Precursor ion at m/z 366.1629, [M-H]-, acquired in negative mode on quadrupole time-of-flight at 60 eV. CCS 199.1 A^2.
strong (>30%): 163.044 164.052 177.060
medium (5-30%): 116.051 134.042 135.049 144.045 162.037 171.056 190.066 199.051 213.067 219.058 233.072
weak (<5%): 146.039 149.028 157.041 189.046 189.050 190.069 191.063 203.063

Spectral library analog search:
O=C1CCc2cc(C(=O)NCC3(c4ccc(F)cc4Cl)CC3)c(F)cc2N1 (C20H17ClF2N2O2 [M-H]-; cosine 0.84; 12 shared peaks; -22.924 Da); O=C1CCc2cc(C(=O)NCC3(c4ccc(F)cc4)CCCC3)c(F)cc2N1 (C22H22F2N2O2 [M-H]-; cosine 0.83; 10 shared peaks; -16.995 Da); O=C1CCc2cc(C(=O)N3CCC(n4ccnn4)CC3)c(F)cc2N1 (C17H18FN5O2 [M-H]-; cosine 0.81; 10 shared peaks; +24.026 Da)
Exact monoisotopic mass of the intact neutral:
367.1696
Possible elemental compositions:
C14H22FN9S (-0.3 ppm), C21H22FN3O2 (+1.6 ppm), C18H23F2N3O3 (-1.6 ppm), C10H25ClF3N7O2 (-2.3 ppm); 60 CHNOPSFCl formulas within 10 ppm
Chemical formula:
C21H22FN3O2
Assigned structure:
CC1Cc2ccccc2N1CCNC(=O)c1cc2c(cc1F)NC(=O)CC2
Q: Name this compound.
7-fluoro-N-[2-(2-methyl-2,3-dihydro-1H-indol-1-yl)ethyl]-2-oxo-1,2,3,4-tetrahydroquinoline-6-carboxamide
